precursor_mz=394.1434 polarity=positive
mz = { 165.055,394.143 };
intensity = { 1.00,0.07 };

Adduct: [M+H]+
Candidate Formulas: C18H23N3O5S (+0.7 ppm), C11H29ClN5O4PS (-1.3 ppm), C19H24FN3OS2 (+4.2 ppm); 64 CHNOPSFCl formulas within 5 ppm
Formula: C18H23N3O5S
Fragments: 165.055 C9H9O3+
Smiles: c1c(C(=O)N2CCC(S(=O)(=O)c3nccn3C)CC2)ccc(OC)c1OC
Instrument: Orbitrap ID-X
Collision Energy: 20% (normalized)
